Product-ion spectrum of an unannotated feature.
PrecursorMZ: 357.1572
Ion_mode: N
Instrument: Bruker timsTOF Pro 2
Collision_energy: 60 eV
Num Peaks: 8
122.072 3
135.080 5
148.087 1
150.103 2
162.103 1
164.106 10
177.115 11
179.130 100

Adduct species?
[M-H]-
How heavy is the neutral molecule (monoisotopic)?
358.1641
Molecular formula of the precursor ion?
C18H21N4O4-
Propose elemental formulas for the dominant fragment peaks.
179.130 C9H15N4-, 177.115 C9H13N4-, 164.106 C10H14NO-
What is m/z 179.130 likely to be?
C9H15N4-
Assign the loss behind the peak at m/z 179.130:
C9H6O4
Formula:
C18H22N4O4
Total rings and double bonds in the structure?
10
Present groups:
carboxylic acid; amide; benzene ring; piperidine
Deduced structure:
C(Oc1ccc(C(=O)N2CCC(c3n[nH]c(CC)n3)CC2)cc1)C(=O)O
